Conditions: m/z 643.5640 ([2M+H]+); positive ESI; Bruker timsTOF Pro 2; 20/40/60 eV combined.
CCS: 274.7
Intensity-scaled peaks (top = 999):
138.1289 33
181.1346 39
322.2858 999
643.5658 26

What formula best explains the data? C19H35N3O
Deduce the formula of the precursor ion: C38H71N6O2+
Give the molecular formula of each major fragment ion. 322.2858 C19H36N3O+; 181.1346 C10H17N2O+; 138.1289 C9H16N+
What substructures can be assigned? tertiary amine, urea, piperidine
Enter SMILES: N1(C)C2CCCC1CC(NC(=O)NC1CCC(C)(C)CC1C)C2
Exam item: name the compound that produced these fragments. 1-{9-methyl-9-azabicyclo[3.3.1]nonan-3-yl}-3-(2,4,4-trimethylcyclohexyl)urea
